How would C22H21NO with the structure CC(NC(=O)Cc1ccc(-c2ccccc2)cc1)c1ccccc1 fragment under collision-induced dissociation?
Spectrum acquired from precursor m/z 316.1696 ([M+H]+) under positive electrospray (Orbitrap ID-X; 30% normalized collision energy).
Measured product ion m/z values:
strong (>30%): 105.070 167.086 212.107
